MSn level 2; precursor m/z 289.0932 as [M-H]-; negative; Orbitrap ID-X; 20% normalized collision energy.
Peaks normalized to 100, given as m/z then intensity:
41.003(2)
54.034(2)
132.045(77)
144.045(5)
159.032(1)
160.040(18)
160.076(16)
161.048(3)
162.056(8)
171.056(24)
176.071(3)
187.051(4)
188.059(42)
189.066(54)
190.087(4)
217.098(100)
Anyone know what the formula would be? C13H14N4O4
Any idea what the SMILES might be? CCOc1ccccc1NC(=O)c1cn(CC(=O)O)nn1
